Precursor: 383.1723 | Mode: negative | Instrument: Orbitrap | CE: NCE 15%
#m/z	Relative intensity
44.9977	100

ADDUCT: [M+HCOO]-
FORMULA: C19H22N4O2
PRECURSOR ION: C20H23N4O4-
RDBE: 11
SMILES: COc1nn(C)cc1CNC(=O)NC(C)c1cccc2ccccc12
